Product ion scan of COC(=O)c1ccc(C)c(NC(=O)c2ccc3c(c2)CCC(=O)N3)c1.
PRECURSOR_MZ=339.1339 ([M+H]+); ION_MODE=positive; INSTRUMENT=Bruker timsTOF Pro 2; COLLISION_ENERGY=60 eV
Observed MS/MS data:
77.0387 / 7 <C6H5+>
91.0546 / 30 <C7H7+>
104.0498 / 21 <C7H6N+>
106.0657 / 2 <C7H8N+>
116.0498 / 2 <C8H6N+>
117.0577 / 28 <C8H7N+>
118.0655 / 88 <C8H8N+>
132.0446 / 6 <C8H6NO+>
146.0605 / 47 <C9H8NO+>
174.0555 / 100 <C10H8NO2+>
Ion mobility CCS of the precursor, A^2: 188.9
